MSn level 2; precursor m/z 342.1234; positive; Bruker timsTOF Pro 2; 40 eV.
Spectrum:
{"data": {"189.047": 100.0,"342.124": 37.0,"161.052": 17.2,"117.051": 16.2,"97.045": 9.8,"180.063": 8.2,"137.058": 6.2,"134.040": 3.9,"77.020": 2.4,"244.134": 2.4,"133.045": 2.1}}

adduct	[M+H]+
formula	C16H15F4N3O
smiles	O=C(c1ccc(-n2cccn2)c(F)c1)N1CCCC(C(F)(F)F)C1
